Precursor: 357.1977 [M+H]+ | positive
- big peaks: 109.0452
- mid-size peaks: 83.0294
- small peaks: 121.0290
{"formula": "C21H25FN2O2", "smiles": "c1cc(F)ccc1COc1ccccc1C(=O)N1CCCC(C(C)N)C1", "instrument": "Bruker timsTOF Pro 2", "collision_energy": "60 eV", "ccs": "176.6"}
